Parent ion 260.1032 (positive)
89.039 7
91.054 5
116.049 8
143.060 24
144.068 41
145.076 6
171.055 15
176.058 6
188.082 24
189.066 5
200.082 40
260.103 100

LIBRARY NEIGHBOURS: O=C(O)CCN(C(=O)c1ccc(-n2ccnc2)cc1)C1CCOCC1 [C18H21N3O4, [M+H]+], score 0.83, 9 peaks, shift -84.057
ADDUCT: [M+H]+
FORMULA: C13H13N3O3
NEUTRAL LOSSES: C2H4O2 (acetic acid) to 200.082
RDBE: 9
SMILES: O=C(O)CCNC(=O)c1cccc(-n2ccnc2)c1
INSTRUMENT: Orbitrap ID-X, MSn scans merged into one pseudo-MS2
COLLISION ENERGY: merged NCE 20/40/45/60
